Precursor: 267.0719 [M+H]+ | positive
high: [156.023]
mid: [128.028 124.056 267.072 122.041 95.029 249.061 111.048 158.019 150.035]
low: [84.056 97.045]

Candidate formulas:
C10H18O4S2 (-0.1 ppm), C6H14F3N2O4P (+1.1 ppm), C11H11FN4OS (+3.2 ppm), C9H15ClN2O5 (-8.7 ppm), C8H15FN4OS2 (-9.4 ppm); 33 CHNOPSFCl formulas within 10 ppm
Assigned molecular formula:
C11H11FN4OS
What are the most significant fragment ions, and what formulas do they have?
156.023 C5H6N3OS+, 128.028 C4H6N3S+, 124.056 C7H7FN+
Molecular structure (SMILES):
Cn1cnnc1SCC(=O)Nc1ccc(F)cc1
Compound:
N-(4-fluorophenyl)-2-[(4-methyl-4H-1,2,4-triazol-3-yl)sulfanyl]acetamide
Which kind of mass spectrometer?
Bruker timsTOF Pro 2
Collision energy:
stepped 20/40/60 eV
CCS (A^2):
158.4
